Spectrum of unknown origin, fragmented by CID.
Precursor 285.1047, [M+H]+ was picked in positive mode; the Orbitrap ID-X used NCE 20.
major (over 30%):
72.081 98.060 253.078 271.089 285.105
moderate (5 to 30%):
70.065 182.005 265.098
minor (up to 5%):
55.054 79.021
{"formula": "C13H14F2N2O3", "smiles": "COC(=O)c1c(F)ccc(NC(=O)N2CCCC2)c1F"}
